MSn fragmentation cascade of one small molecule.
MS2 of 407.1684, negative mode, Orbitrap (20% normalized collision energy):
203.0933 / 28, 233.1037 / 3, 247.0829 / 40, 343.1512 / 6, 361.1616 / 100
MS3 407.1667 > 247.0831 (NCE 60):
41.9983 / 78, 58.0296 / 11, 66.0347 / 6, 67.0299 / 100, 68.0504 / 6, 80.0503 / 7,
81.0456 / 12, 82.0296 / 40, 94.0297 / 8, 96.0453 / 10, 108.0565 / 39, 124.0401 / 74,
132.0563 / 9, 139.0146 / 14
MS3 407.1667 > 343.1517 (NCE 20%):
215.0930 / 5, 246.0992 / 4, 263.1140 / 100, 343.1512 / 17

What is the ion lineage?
C17H23N6O6- -(C6H12N2O3)-> C11H11N4O3-
C17H23N6O6- -(CH4O3)-> C16H19N6O3-
Question: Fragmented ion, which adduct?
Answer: [M+HCOO]-
Question: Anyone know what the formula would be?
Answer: C16H22N6O4
Question: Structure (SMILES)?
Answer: NC(=O)C1CCCN1C(=O)C(Cc1cnc[nH]1)NC(=O)C1CCC(=O)N1
Question: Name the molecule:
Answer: protirelin
Question: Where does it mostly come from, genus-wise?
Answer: Homo
